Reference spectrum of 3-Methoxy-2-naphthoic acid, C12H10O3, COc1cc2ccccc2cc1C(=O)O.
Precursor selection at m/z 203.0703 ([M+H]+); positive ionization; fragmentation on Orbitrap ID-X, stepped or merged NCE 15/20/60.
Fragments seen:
95.0490 2
114.0463 4
127.0541 16
128.0620 4
132.0570 2
142.0414 18
145.0648 27
185.0596 100
